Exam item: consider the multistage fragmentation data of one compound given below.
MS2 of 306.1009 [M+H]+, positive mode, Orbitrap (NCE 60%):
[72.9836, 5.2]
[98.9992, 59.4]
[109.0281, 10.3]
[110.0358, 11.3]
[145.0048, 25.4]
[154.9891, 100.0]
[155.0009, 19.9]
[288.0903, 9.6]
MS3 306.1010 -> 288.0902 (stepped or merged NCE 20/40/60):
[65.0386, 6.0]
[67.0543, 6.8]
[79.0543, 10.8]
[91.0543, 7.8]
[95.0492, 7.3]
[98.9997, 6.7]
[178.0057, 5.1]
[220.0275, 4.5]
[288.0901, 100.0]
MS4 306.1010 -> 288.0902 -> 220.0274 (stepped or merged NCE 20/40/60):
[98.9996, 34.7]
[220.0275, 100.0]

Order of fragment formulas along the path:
C15H17ClN3O2+ -(H2O)-> C15H15ClN3O+ -(C5H8)-> C10H7ClN3O+
FORMULA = C15H16ClN3O2
SMILES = O=C(Nc1cc(C2CCCC2)[nH]n1)c1cc(O)ccc1Cl
